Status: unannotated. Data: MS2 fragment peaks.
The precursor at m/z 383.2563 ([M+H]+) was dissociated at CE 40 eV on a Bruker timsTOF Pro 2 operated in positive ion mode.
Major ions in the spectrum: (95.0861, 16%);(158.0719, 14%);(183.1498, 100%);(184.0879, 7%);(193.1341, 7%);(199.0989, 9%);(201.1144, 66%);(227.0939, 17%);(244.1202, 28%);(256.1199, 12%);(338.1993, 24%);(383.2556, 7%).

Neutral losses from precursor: C2H7N (dimethylamine or ethylamine) to 338.1993. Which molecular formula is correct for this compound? C21H30N6O. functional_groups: tertiary amine; urea; benzene ring. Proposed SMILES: C1CCCC1(CNC(=O)N1CCn2c(nnc2-c2ccccc2)C1)CN(C)C.
